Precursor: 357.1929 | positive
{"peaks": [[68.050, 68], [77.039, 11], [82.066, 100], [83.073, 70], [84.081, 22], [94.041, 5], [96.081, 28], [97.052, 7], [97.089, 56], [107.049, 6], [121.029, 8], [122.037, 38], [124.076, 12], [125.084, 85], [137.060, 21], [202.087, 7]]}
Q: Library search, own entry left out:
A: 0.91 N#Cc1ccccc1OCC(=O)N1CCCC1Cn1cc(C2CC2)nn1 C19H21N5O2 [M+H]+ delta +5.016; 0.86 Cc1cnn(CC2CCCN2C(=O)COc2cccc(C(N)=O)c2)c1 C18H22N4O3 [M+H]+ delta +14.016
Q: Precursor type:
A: [M+H]+
Q: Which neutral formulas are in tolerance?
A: C19H24N4O3 (+2.2 ppm), C17H29N2O4P (-2.4 ppm), C15H28F3N2O2P (+4.4 ppm), C19H27ClF2N2 (+7.1 ppm), C12H29FN6OS2 (+7.8 ppm); 50 CHNOPSFCl formulas within 10 ppm
Q: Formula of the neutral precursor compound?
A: C19H24N4O3
Q: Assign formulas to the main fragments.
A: 137.060 C8H9O2+, 124.076 C7H10NO+, 97.089 C6H11N+, 96.081 C6H10N+, 84.081 C5H10N+, 83.073 C5H9N+, 82.066 C5H8N+, 68.050 C4H6N+
Q: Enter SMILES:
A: COc1ccccc1OCC(=O)N1CCCC1Cn1cc(C2CC2)nn1
Q: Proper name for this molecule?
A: 1-[(2S)-2-[(4-cyclopropyl-1H-1,2,3-triazol-1-yl)methyl]pyrrolidin-1-yl]-2-(2-methoxyphenoxy)ethan-1-one
Q: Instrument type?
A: Bruker timsTOF Pro 2
Q: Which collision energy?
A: 60 eV
Q: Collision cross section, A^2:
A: 176.3
